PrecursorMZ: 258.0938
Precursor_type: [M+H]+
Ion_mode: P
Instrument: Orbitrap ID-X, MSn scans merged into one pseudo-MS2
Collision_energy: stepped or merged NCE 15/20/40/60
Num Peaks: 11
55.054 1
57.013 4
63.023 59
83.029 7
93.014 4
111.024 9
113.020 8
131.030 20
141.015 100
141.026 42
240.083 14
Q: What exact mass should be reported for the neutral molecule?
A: 257.0863
Q: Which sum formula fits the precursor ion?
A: C12H14F2NO3+
Q: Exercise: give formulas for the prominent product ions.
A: 240.083 C12H12F2NO2+, 141.015 C7H3F2O+, 113.020 C6H3F2+, 93.014 C6H2F+, 63.023 C5H3+
Q: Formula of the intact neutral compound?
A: C12H13F2NO3
Q: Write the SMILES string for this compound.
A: O=C(O)CCCCNC(=O)c1cc(F)ccc1F
